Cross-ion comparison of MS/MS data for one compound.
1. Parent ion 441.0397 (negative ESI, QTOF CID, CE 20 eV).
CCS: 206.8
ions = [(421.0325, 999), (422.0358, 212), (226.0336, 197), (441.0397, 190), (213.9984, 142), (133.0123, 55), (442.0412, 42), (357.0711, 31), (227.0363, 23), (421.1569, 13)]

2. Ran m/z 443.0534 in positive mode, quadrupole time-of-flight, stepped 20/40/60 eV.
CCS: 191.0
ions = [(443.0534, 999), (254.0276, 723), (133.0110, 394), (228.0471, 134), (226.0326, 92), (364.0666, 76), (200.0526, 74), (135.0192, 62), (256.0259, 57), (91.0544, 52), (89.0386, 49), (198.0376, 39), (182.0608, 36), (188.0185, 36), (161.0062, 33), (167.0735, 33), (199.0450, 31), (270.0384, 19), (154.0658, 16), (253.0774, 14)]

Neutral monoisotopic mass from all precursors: 442.0470 from 441.0397 as [M-H]-, 442.0461 from 443.0534 as [M+H]+.
1. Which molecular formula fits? C21H15FN2O4S2
2. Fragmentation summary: from the [M-H]- precursor, 421.0325 C21H13N2O4S2-; 226.0336 C13H8NOS-; 213.9984 C8H5FNO3S-; 133.0123 C5H6FOS-
3. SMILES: c1(-c2ccccc2)nc(-c2ccco2)sc1C(=O)Nc1cc(S(C)(=O)=O)ccc1F
